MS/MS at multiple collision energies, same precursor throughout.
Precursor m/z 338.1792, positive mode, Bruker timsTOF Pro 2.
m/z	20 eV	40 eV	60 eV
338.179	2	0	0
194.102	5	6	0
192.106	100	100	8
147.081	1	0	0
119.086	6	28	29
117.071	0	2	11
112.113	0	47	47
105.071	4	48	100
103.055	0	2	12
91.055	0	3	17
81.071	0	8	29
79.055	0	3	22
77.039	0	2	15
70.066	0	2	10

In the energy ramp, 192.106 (C8H18NO2S+) starts as the base peak and 105.071 (C8H9+) ends as it.
1. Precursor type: [M+H]+
2. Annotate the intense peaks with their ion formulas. 192.106 C8H18NO2S+; 119.086 C9H11+; 117.071 C9H9+; 112.113 C7H14N+; 105.071 C8H9+; 103.055 C8H7+; 91.055 C7H7+; 81.071 C6H9+
3. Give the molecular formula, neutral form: C18H27NO3S
4. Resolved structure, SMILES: Cc1ccc(CCC(=O)N(C)C2CCCCC2S(C)(=O)=O)cc1
